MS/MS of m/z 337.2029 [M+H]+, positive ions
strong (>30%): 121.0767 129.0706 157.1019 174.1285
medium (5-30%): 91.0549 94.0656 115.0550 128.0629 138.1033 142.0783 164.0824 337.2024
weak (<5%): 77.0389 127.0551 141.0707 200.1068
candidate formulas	C20H24N4O (+1.8 ppm), C10H22F2N10O (+3.0 ppm), C13H21FN10 (+6.4 ppm); 26 CHNOPSFCl formulas within 10 ppm
formula	C20H24N4O
smiles	C1c2cn[nH]c2CCC1NC(=O)NCC1CC12CCc1ccccc12
instrument	Bruker timsTOF Pro 2
collision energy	stepped 20/40/60 eV
ccs	172.9
